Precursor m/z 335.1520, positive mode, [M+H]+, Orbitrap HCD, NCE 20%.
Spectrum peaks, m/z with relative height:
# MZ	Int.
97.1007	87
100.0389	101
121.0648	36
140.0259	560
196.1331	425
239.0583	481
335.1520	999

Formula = C18H23ClN2O2
Smiles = C1(=O)CC(C(=O)NC2CCC(C)CC2)CN1c1ccc(Cl)cc1
